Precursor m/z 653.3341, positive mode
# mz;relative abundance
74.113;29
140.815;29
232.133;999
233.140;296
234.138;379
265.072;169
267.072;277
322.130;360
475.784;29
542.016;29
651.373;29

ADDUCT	[2M+H]+
FORMULA	C19H22N2O3
SMILES	N1(C(=O)Cc2ccccc2)CC(OC)CC1COc1cccnc1
NAME	1-[(2S,4R)-4-methoxy-2-[(pyridin-3-yloxy)methyl]pyrrolidin-1-yl]-2-phenylethan-1-one
INSTRUMENT	Bruker timsTOF Pro 2
COLLISION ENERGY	60 eV
CCS	242.8
